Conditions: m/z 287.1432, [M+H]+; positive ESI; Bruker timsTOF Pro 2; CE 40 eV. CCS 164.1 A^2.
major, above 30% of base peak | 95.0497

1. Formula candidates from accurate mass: C10H23FN2O4S (-1.2 ppm), C13H22N2O3S (+2.8 ppm), C10H21ClF2N4O (-4.4 ppm), C13H22F4S (-6.7 ppm); 27 CHNOPSFCl formulas within 10 ppm
2. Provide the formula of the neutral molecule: C13H22N2O3S
3. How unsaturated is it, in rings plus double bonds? 4
4. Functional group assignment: tertiary amine; sulfonamide; piperidine; furan
5. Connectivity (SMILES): CCS(=O)(=O)NC1CCN(Cc2ccc(C)o2)CC1
